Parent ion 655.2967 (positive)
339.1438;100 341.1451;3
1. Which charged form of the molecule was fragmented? [2M+Na]+
2. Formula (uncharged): C16H20N4O3
3. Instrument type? Bruker timsTOF Pro 2
4. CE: 20 eV
5. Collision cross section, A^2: 255.4
